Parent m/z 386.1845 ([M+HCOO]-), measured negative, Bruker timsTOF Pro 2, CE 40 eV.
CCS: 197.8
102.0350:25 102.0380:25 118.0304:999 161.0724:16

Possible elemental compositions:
C13H26F3N5S (+0.6 ppm), C18H23N5O2 (+3.3 ppm), C13H29FN3O4P (-4.9 ppm); 31 CHNOPSFCl formulas within 10 ppm
Chemical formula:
C18H23N5O2
Assigned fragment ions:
118.0304 C7H4NO-
Functional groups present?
nitrile, urea, benzene ring, pyrazole
Structure, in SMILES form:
CCn1nc(C)c(CNC(=O)NCCOc2ccc(C#N)cc2)c1C
